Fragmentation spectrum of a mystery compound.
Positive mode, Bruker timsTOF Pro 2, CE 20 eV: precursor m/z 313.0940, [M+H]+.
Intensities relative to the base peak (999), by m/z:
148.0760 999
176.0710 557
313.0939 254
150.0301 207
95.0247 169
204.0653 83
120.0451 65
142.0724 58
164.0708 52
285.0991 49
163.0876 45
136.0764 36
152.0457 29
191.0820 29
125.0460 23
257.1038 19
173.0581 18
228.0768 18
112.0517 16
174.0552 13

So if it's [M+H]+, the molecule itself is 313.0940 - 1.0073 = 312.0867 Da.
Got 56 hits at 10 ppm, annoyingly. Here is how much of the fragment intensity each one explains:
C13H17N2O5P -2.5 ppm, 100%
C15H12N4O4 +2.8 ppm, 100%
C14H17ClN2O4 -3.1 ppm, 100%
C10H13ClN8O2 +5.5 ppm, 100%
C9H13N8O3P +6.1 ppm, 100%
Candidate C15H12N4O4 preferred (+2.8 ppm, RDBE 12); candidates such as C13H17N2O5P achieve the same coverage only with more heteroatom kinds.
Which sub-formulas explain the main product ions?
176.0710 C10H10NO2+, loss of C5H3N3O2
164.0708 C9H10NO2+, loss of C6H3N3O2
150.0301 C6H4N3O2+, loss of C9H9NO2
148.0760 C9H10NO+, loss of C6H3N3O3
120.0451 C7H6NO+, loss of C8H7N3O3
Hit: 2-methyl-4-{[3-(1,3-oxazol-4-yl)-1,2,4-oxadiazol-5-yl]methyl}-3,4-dihydro-2H-1,4-benzoxazin-3-one, C15H12N4O4, C1(C)Oc2ccccc2N(Cc2nc(-c3cocn3)no2)C1=O
